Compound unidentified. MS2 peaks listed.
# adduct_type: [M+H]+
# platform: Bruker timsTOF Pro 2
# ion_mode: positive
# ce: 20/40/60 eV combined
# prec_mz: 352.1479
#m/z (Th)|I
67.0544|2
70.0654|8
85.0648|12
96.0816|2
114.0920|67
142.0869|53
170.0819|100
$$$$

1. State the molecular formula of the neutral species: C14H20F3N3O4
2. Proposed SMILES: O=C(CN1CCCCC(O)C1=O)N1CCN(CC(F)(F)F)C(=O)C1
